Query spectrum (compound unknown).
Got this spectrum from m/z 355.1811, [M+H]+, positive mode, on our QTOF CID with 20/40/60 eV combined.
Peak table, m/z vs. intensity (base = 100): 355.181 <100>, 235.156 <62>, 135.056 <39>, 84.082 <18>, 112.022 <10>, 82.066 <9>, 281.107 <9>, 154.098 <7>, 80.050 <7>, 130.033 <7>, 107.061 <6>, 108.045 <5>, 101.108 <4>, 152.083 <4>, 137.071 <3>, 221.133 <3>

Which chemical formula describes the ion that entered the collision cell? C16H27N4O3S+. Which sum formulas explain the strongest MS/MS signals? 235.156 C12H19N4O+, 135.056 C7H7N2O+, 84.082 C5H10N+. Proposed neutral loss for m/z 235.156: C4H8O2S. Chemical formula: C16H26N4O3S. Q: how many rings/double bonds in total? 6. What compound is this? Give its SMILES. CC(C)(C)S(=O)(=O)N1CCC(NC(=O)c2cncnc2CC)CC1. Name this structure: 4-ethyl-N-[1-(2-methylpropane-2-sulfonyl)piperidin-4-yl]pyrimidine-5-carboxamide.
